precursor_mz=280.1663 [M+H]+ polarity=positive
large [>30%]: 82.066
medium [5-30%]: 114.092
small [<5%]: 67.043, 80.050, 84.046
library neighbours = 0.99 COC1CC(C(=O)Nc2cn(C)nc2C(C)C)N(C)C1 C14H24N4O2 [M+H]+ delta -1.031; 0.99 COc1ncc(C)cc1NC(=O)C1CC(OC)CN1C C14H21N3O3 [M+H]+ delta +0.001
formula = C14H21N3O3
precursor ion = C14H22N3O3+
fragments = 114.092 C6H12NO+; 82.066 C5H8N+; 80.050 C5H6N+; 67.043 C4H5N+
smiles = COc1cc(CNC(=O)C2CC(OC)CN2C)ccn1
name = (2S,4S)-4-methoxy-N-[(2-methoxypyridin-4-yl)methyl]-1-methylpyrrolidine-2-carboxamide
instrument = Bruker timsTOF Pro 2
collision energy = 60 eV
